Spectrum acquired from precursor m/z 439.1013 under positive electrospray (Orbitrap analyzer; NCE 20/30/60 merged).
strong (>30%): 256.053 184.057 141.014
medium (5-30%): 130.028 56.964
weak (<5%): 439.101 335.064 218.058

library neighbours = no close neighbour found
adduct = [M+H]+
neutral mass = 438.0947
formula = C24H17ClF2N2O2
fragments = 256.053 C15H11ClNO+; 184.057 C9H8F2NO+; 141.014 C7H3F2O+; 130.028 C8H4NO+
name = (R)-VU 6008667
smiles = Cc1cc(C23c4ccccc4C(=O)N2CCN3C(=O)c2ccc(F)c(F)c2)ccc1Cl
